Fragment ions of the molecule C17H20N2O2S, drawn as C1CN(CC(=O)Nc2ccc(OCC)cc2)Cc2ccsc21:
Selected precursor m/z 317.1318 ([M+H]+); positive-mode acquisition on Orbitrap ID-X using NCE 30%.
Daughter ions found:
123.0265 [9]
150.0916 [72]
152.0530 [100]
207.1132 [64]
317.1325 [5]
